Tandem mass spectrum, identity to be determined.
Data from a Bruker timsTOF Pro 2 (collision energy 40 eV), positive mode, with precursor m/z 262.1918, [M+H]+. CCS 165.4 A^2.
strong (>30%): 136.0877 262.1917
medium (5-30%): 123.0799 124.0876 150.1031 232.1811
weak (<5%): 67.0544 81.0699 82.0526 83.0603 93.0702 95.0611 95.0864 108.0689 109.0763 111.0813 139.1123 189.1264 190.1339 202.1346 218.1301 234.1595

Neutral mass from [M+H]+: 262.1918 - 1.0073 = 261.1845 Da.
Mass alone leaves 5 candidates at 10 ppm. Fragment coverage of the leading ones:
C15H23N3O +1.6 ppm, 100%
C12H24FN3O2 -2.8 ppm, 16%
C13H28NO2P -4.8 ppm, 7%
C14H28ClNO -5.4 ppm, 1%
C8H20FN9 +7.5 ppm, 36%
Under C15H23N3O, m/z 232.1811 reads as C14H22N3+; under C8H20FN9 it has no valid formula.
Fragments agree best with C15H23N3O, which has 6 rings plus double bonds and a +1.6 ppm error.
Main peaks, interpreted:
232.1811 C14H22N3+, loss of formaldehyde (CH2O)
150.1031 C8H12N3+, loss of C7H12O
136.0877 C7H10N3+, loss of C8H14O
124.0876 C6H10N3+, loss of C9H14O
123.0799 C8H11O+, loss of C7H13N3
Annotation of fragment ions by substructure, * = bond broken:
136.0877 *CN(*)c1cc(C)nc(C)n1
124.0876 *N(*)c1cc(C)nc(C)n1
123.0799 *CC1(C(*)C)CCOCC1
Best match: C1COCCC12CCN(c1cc(C)nc(C)n1)C2C [C15H23N3O]
